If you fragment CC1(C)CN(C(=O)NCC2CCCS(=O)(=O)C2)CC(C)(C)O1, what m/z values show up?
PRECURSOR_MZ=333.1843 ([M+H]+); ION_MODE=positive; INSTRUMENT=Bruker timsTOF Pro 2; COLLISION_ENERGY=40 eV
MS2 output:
mz = 81.0707, 82.0661, 109.1020, 124.1128, 126.1286, 147.0481, 152.1078, 315.1748
intensity = 4, 4, 5, 11, 100, 21, 11, 5
annotation = C6H9+, C5H8N+, C8H13+, C8H14N+, C8H16N+, C6H11O2S+, C9H14NO+, C15H27N2O3S+
